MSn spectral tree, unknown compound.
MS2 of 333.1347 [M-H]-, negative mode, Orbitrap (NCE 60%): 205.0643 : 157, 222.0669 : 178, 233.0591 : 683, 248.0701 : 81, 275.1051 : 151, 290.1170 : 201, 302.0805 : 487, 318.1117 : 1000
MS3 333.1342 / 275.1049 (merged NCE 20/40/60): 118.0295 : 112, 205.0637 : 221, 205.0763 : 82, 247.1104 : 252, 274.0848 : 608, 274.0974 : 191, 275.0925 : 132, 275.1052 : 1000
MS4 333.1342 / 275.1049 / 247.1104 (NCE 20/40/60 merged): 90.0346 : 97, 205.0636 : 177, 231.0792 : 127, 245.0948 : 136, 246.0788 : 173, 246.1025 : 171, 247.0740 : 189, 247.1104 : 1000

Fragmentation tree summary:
C19H17N4O2-, minus C2H4NO gives C17H13N3O-, minus CO gives C16H13N3-
Q: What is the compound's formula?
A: C19H18N4O2
Q: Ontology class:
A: Benzimidazoles / Phenylbenzimidazoles
Q: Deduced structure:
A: COc1ccc(-c2nc3ccc(C4=NNC(=O)CC4C)cc3[nH]2)cc1
Q: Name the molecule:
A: pimobendan
